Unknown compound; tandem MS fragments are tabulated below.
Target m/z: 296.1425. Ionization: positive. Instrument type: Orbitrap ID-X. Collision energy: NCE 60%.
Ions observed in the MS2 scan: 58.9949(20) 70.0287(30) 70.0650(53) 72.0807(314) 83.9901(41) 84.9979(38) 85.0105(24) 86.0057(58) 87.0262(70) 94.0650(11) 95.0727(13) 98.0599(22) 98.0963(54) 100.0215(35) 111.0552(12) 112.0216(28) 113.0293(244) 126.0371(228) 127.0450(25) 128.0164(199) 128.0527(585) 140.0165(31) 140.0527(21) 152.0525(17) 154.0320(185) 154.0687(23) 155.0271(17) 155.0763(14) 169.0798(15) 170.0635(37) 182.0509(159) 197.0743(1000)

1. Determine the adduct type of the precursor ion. [M+H]+
2. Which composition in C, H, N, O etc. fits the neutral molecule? C14H21N3O2S
3. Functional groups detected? amide, pyrrolidine, thiazole
4. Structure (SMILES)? CC(NC(=O)c1cnc(C(C)C)s1)C(=O)N1CCCC1
